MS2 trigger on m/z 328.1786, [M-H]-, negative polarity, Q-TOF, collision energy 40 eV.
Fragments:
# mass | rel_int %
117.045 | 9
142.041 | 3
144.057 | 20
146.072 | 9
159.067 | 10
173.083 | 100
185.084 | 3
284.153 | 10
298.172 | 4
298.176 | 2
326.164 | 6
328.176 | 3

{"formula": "C17H23N5O2", "smiles": "CNC(=O)C1CCN(c2nc(NCCO)c3ccccc3n2)CC1"}
